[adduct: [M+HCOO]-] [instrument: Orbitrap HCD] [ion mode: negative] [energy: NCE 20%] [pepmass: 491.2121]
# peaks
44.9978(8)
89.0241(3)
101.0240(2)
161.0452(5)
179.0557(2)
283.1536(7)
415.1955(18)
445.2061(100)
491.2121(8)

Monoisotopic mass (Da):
446.2152
What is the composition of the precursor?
C22H35O12-
What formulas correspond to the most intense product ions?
445.2061 C21H33O10-; 415.1955 C20H31O9-; 283.1536 C15H23O5-; 161.0452 C6H9O5-; 89.0241 C3H5O3-; 44.9978 CHO2-
Composition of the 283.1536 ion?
C15H23O5-
Neutral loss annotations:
CH2O2 (formic acid from the adduct) to 445.2061
Anyone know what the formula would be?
C21H34O10
RDBE:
5
Assign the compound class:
Carbohydrates and carbohydrate conjugates
Classify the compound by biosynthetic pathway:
Terpenoids; Sesquiterpenoids
Which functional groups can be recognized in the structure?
lactone; ketone; alcohol; glycoside
Inferred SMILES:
CC(=O)C1CC(C(C)(C)OC2OC(CO)C(O)C(O)C2O)CCC2(CO)OC(=O)CC12
Exam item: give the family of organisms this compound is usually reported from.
Asteraceae
